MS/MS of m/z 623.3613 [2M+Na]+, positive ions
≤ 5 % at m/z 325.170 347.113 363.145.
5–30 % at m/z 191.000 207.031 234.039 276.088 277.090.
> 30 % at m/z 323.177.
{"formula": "C15H28N2O2S", "instrument": "Bruker timsTOF Pro 2", "collision_energy": "40 eV", "ccs": "234.6"}
